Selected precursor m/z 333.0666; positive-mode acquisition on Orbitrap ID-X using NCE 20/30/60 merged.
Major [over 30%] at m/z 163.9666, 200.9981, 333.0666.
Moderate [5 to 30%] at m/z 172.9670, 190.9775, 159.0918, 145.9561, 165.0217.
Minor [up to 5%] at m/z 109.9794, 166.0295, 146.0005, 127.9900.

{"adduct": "[M+H]+", "formula": "C16H14Cl2N4", "groups": "aniline nitrogen, benzene ring, pyridine, imidazole, aryl chloride", "smiles": "c1(C)nc2ccccc2n1C1CN(c2ncc(Cl)cc2Cl)C1"}
